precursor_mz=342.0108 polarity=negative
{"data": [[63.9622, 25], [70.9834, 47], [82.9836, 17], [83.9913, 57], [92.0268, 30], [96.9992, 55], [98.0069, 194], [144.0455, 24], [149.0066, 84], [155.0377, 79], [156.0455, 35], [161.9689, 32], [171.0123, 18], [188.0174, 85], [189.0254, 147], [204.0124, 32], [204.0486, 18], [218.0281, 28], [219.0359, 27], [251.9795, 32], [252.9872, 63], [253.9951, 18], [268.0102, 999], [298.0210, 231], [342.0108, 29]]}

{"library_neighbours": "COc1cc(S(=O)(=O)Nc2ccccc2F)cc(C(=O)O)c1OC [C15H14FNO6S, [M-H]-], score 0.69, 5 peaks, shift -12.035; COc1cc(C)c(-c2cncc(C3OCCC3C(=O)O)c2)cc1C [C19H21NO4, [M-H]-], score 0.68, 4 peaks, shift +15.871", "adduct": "[M-H]-", "formula": "C13H13NO6S2", "fragments": "298.0210 C12H12NO4S2-; 268.0102 C11H10NO3S2-; 98.0069 C4H4NS-", "rdbe": "8", "groups": "carboxylic acid; methoxy; sulfonamide; benzene ring; thiophene", "smiles": "COc1cc(S(=O)(=O)Nc2ccsc2)cc(C(=O)O)c1OC", "instrument": "Orbitrap ID-X, MSn scans merged into one pseudo-MS2", "collision_energy": "stepped or merged NCE 15/20/40/60"}
